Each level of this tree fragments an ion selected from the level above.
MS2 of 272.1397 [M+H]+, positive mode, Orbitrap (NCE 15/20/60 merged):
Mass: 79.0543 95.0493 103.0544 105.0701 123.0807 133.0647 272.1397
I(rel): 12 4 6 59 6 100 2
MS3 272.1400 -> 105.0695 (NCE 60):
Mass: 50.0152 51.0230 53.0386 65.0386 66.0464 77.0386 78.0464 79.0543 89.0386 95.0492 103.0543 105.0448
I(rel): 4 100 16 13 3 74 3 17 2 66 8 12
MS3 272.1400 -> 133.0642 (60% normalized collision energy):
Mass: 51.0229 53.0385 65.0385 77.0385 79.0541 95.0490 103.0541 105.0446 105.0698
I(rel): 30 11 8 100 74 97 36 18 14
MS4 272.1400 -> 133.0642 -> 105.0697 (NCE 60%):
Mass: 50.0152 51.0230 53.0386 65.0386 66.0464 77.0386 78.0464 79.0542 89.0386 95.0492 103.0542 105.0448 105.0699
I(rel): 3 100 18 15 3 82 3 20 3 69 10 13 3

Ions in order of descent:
C15H18N3O2+ -(C7H9N3O2)-> C8H9+
C15H18N3O2+ -(C6H9N3O)-> C9H9O+ -(CO)-> C8H9+
{"formula": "C15H17N3O2", "smiles": "Cc1cccc(C(=O)NCc2noc(C3CC3)n2)c1C"}
